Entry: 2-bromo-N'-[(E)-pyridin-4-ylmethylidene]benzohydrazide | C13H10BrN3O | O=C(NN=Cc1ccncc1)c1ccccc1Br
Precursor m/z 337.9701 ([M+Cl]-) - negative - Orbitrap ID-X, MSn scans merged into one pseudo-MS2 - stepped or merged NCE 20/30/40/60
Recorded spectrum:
41.014 (2), 78.918 (100), 97.077 (13), 301.993 (55)
